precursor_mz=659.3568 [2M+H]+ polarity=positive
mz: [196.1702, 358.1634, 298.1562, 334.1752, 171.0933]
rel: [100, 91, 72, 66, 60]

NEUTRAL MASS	329.1739
FORMULA	C18H23N3O3
NAME	4-methoxy-N-{[3-(1-methyl-1H-pyrazol-4-yl)phenyl]methyl}oxane-4-carboxamide
SMILES	COC1(C(=O)NCc2cccc(-c3cnn(C)c3)c2)CCOCC1
INSTRUMENT	Bruker timsTOF Pro 2
COLLISION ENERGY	60 eV
CCS	254.2
